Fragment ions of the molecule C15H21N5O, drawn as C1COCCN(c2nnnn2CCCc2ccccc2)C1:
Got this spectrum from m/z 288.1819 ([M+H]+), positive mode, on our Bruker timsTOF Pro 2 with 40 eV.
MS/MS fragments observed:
high	91.055 [C7H7+],127.087
mid	69.046,83.061,99.056,100.076 [C5H10NO+],131.061
low	77.039 [C6H5+],141.102,142.072 [C4H8N5O+]
